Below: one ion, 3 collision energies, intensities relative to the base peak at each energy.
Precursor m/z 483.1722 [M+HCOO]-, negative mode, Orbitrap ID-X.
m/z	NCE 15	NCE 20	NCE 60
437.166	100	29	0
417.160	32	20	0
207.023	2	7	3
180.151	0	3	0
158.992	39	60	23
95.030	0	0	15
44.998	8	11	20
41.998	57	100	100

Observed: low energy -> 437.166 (C20H26FN4O4S-) base peak; high energy -> 41.998 (CNO-) base peak.
Fragment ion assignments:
437.166 C20H26FN4O4S-; 417.160 C20H25N4O4S-; 158.992 C6H4FO2S-; 95.030 C6H4F-; 41.998 CNO-
Assigned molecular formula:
C20H27FN4O4S
Molecular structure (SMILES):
CC1CCCN(CCCNC(=O)c2nc(CCS(=O)(=O)c3ccc(F)cc3)no2)C1
Annotated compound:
3-[2-(4-FLUOROBENZENESULFONYL)ETHYL]-N-[3-(3-METHYLPIPERIDIN-1-YL)PROPYL]-1,2,4-OXADIAZOLE-5-CARBOXAMIDE
